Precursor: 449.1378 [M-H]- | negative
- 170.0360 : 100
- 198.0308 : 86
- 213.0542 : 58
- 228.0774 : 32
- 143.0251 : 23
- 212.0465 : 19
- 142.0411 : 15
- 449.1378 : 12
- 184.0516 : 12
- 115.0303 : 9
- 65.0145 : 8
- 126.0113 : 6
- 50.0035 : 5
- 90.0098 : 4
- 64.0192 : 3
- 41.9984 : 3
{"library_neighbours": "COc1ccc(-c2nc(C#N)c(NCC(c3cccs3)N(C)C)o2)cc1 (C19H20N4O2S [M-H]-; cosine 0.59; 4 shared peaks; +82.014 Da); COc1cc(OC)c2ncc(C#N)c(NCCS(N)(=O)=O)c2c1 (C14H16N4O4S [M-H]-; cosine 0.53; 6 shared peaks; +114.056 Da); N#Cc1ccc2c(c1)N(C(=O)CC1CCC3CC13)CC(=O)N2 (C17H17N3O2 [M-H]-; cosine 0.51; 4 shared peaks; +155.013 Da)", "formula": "C24H23ClN4O3", "smiles": "c1(Cl)cccc(NC(=O)C2CCN(c3c(C#N)cnc4cc(OC)c(OC)cc34)CC2)c1", "name": "N-(3-CHLOROPHENYL)-1-(3-CYANO-6,7-DIMETHOXYQUINOLIN-4-YL)PIPERIDINE-4-CARBOXAMIDE", "instrument": "Orbitrap ID-X, MSn scans merged into one pseudo-MS2", "collision_energy": "NCE 20/40/45/60 merged"}
